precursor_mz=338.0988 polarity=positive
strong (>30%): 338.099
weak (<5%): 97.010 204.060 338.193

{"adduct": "[M+H]+", "formula": "C15H19N3O2S2", "instrument": "Orbitrap ID-X", "collision_energy": "20% (normalized)"}
